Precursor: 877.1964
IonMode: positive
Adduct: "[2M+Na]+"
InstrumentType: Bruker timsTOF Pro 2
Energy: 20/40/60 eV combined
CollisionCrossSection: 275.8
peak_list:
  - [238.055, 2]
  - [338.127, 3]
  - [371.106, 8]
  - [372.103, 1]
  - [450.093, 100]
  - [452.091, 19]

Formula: C21H21N3O3S2
Smiles: C1CCc2cc(-c3csc(NC(=O)c4ccccc4N(C)S(C)(=O)=O)n3)ccc21
